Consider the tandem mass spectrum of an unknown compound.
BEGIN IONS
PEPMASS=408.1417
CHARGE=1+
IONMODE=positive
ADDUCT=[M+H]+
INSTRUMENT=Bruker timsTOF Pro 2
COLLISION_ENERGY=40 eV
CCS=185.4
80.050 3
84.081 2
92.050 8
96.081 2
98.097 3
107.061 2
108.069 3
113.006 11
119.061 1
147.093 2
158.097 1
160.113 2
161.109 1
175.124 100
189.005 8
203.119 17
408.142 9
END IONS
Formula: C19H25N3O3S2
Smiles: CCS(=O)(=O)c1ccc(CNC(=O)C2CCCCN2Cc2ccncc2)s1
